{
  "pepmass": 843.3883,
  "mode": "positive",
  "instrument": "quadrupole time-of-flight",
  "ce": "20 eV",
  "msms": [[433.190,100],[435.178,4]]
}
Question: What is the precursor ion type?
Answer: [2M+Na]+
Question: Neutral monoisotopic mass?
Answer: 410.1988
Question: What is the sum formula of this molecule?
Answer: C19H30N4O4S
